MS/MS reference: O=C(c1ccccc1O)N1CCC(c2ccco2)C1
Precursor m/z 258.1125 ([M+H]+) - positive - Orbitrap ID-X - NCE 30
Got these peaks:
M/Z	121.028	138.091	258.112	44.049	121.064	150.054	95.049	70.065	93.069	103.054
Intensity	100	98	31	16	6	4	4	3	2	2
